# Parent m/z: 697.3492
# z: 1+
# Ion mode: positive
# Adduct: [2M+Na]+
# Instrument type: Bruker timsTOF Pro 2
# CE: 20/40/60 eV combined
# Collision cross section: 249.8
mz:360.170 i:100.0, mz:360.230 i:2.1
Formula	C17H24FN3O3
